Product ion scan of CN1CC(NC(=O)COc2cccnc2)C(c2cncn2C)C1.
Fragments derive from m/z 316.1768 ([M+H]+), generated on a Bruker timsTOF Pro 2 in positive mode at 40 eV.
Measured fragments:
109.0767; 1.00 [C6H9N2+] / 121.0770; 0.43 [C7H9N2+] / 123.0923; 0.25 [C7H11N2+] / 136.0889; 0.30 [C7H10N3+] / 162.1036; 0.42 [C9H12N3+] / 164.1189; 0.32 [C9H14N3+] / 221.1406; 0.22 [C11H17N4O+] / 259.1193; 0.30 [C13H15N4O2+]
CCS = 174.6
